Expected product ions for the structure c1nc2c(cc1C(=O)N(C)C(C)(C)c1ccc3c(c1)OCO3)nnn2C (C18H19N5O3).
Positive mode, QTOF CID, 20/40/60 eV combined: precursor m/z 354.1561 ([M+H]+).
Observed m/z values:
<MZ>192.0885 354.1573 133.0521 135.0665 134.0585 133.0400 78.0344 163.0618</MZ>
<intensity>100 29 7 6 6 6 5 5</intensity>
CCS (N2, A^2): 176.4
